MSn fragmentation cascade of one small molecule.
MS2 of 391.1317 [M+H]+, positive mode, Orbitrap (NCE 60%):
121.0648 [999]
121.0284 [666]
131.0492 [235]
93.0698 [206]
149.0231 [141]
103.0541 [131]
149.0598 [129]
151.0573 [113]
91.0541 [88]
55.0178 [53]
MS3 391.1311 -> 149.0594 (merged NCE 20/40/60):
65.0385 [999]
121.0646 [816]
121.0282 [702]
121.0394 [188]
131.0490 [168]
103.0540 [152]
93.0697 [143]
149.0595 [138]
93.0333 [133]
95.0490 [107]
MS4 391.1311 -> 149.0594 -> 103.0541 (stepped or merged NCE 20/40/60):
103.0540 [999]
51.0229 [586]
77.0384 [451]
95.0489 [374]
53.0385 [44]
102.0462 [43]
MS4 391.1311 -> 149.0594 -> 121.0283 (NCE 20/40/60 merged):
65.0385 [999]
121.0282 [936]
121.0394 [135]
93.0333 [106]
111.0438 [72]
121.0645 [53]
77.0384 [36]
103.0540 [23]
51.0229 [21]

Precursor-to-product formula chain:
C19H23N2O5S+ -(C10H14N2O3S)-> C9H9O2+ -(CH2O2)-> C8H7+
C19H23N2O5S+ -(C10H14N2O3S)-> C9H9O2+ -(C2H4)-> C7H5O2+
Molecular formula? C19H22N2O5S. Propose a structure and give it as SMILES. CCOc1ccccc1C(=O)Nc1cc(N2CCCS2(=O)=O)ccc1OC.
